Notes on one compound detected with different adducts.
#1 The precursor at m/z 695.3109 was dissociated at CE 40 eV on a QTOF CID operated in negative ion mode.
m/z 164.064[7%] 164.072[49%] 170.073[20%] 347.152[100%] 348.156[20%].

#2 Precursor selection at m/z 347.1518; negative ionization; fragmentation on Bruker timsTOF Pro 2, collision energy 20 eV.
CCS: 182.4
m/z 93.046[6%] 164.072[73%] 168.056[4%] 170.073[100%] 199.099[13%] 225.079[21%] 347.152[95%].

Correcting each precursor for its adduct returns 348.1591 from 695.3109 as [2M-H]-, 348.1591 from 347.1518 as [M-H]-.
formula: C20H20N4O2
fragments: from the [2M-H]- precursor, 347.152 C20H19N4O2-; 170.073 C10H8N3-; 164.072 C9H10NO2-
smiles: N1(C(=O)C(OC)c2ccccc2)CCc2nc[nH]c2C1c1cccnc1
